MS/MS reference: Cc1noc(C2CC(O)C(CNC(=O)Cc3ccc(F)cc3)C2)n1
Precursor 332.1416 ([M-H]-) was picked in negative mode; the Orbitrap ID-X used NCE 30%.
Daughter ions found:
data = {41.998: (1.00, "CNO-"), 109.045: (0.17, "C7H6F-"), 139.051: (0.04, "C6H7N2O2-"), 152.051: 0.04, 179.082: (0.08, "C9H11N2O2-"), 196.109: (0.05, "C9H14N3O2-"), 222.088: (0.09, "C10H12N3O3-"), 332.142: (0.16, "C17H19FN3O3-")}
